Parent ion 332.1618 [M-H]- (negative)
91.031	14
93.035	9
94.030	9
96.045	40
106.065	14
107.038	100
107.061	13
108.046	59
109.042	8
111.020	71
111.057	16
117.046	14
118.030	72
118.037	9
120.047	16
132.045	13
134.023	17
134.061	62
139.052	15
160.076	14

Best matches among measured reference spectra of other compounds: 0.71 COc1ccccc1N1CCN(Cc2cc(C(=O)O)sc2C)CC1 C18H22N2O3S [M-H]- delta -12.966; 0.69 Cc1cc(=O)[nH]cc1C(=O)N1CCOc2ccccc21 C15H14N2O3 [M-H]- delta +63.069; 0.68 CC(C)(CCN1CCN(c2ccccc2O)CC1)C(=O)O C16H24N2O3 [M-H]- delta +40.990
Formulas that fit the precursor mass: C17H23N3O4 (+0.7 ppm), C15H25F2N3OS (+1.3 ppm), C16H28ClNO4 (-4.8 ppm), C15H22F3N3O2 (+8.0 ppm); 32 CHNOPSFCl formulas within 10 ppm
Based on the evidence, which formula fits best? C17H23N3O4
What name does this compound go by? (2S,5R)-5-[4-(2-methoxyphenyl)piperazine-1-carbonyl]pyrrolidine-2-carboxylic acid
Annotated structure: C1CN(c2ccccc2OC)CCN1C(=O)C1CCC(C(=O)O)N1
Instrument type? Bruker timsTOF Pro 2
Energy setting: 60 eV
Collision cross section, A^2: 184.7
